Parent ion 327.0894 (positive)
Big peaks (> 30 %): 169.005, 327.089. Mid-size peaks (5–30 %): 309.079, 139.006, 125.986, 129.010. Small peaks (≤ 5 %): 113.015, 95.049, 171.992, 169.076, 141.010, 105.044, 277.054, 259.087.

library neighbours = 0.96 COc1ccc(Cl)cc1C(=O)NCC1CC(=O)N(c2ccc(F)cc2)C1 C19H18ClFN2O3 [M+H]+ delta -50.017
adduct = [M+H]+
formula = C18H15ClN2O2
smiles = COc1ccc(Cl)cc1C(=O)Nc1cccc2ccc(C)nc12
instrument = Orbitrap ID-X
collision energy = NCE 20/30/60 merged
